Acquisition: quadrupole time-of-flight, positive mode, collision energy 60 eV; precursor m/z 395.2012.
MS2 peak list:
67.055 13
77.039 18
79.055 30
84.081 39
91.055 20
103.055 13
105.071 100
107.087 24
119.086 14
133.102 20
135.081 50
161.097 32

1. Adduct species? [M+H]+
2. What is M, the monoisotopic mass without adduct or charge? 394.1926
3. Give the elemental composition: C20H30N2O4S
4. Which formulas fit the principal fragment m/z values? 135.081 C9H11O+, 105.071 C8H9+, 84.081 C5H10N+
5. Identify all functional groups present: sulfone; urea; benzene ring; piperidine
6. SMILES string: Cc1ccc(OC2CCN(C(=O)NCC3(CS(C)(=O)=O)CC3)CC2)cc1C
